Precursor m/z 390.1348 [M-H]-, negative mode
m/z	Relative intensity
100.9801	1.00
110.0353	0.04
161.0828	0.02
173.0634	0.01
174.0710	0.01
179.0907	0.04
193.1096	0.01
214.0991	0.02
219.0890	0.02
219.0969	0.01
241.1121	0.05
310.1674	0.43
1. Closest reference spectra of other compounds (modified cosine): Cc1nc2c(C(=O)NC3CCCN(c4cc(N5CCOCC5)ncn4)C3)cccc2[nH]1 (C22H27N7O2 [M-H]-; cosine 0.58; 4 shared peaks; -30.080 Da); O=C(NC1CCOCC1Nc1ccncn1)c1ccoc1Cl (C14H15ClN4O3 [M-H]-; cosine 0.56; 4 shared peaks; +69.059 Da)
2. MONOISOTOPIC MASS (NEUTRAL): 391.1411
3. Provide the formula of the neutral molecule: C18H22ClN5O3
4. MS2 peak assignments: 310.1674 C17H20N5O-, 100.9801 C4H2ClO-
5. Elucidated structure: O=C(NC1CCCN(c2cc(N3CCOCC3)ncn2)C1)c1ccoc1Cl
6. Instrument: Bruker timsTOF Pro 2
7. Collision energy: 40 eV
8. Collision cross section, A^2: 205.8
